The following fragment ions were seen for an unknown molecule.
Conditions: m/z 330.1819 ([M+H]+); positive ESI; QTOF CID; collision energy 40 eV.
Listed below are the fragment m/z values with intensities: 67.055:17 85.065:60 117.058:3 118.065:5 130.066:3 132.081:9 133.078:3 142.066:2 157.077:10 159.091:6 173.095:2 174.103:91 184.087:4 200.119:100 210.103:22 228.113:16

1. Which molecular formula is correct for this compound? C18H23N3O3
2. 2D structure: Cc1ccccc1-c1cc(NC(=O)C(C)OCC2CCCO2)[nH]n1
3. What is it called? N-[3-(2-methylphenyl)-1H-pyrazol-5-yl]-2-[(oxolan-2-yl)methoxy]propanamide
